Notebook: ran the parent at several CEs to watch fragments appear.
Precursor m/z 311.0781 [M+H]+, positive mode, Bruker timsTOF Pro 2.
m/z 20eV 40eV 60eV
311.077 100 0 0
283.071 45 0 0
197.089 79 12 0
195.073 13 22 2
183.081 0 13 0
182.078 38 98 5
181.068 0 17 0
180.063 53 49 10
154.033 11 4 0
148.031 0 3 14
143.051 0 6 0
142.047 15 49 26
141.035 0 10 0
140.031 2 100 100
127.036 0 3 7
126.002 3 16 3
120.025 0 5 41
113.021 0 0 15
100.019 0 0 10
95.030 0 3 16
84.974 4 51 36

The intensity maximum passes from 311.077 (C13H13F2N4OS+) at low energy to 140.031 (C7H4F2N+) at high energy.
Composition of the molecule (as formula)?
C13H12F2N4OS
SMILES:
O=C(NC1CCN(c2c(F)cccc2F)C1)c1csnn1
